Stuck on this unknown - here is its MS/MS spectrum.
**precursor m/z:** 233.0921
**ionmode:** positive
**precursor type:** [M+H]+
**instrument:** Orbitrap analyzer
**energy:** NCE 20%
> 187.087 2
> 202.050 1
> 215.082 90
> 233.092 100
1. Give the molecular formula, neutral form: C12H12N2O3
2. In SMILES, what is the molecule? Cn1c(CCC(=O)O)nc2ccccc2c1=O
